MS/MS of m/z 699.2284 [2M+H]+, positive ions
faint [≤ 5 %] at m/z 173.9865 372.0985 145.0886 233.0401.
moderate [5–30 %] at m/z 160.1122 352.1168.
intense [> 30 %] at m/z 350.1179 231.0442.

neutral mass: 349.1096
formula: C16H19N3O4S
name: 5-(1,3-dimethyl-2,3,4,5-tetrahydro-1H-1,4-benzodiazepine-4-carbonyl)furan-2-sulfonamide
smiles: c12ccccc1N(C)CC(C)N(C(=O)c1ccc(S(N)(=O)=O)o1)C2
instrument: Bruker timsTOF Pro 2
collision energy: 20/40/60 eV combined
ccs: 236.2
